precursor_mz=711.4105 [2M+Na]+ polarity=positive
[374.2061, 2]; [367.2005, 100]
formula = C20H28N2O3
precursor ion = C40H56N4NaO6+
instrument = Bruker timsTOF Pro 2
collision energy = 60 eV
ccs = 265.4
